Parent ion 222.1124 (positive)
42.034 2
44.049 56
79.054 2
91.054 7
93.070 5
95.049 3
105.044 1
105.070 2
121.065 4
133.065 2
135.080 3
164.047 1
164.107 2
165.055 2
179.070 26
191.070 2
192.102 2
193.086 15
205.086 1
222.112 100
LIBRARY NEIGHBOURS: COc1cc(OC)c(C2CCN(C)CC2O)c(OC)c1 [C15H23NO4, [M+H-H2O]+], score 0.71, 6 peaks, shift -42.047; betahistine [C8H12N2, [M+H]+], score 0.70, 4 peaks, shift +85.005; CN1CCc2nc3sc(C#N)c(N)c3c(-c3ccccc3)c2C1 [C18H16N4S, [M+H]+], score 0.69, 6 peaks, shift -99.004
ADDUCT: [M+H]+
CANDIDATE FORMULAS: C12H15NO3 (-0.3 ppm), C10H17F2NS (+0.7 ppm), C7H16ClN5O (+3.6 ppm), C6H16N5O2P (+4.4 ppm)
FORMULA: C12H15NO3
PRECURSOR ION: C12H16NO3+
FRAGMENTS: 193.086 C11H13O3+, 179.070 C10H11O3+, 93.070 C7H9+, 91.054 C7H7+, 44.049 C2H6N+
DIAGNOSTIC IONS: 91.054 = benzyl/tropylium
CLASS: Organoheterocyclic compounds > Tetrahydroisoquinolines
SMILES: COc1c2c(cc3c1OCO3)CCN(C)C2
NAME: Hydrocotarnine
REPORTED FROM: Corydalis ophiocarpa, Corydalis ochotensis, Corydalis heterocarpa
INSTRUMENT: Orbitrap ID-X
COLLISION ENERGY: NCE 20/30/45/60 merged
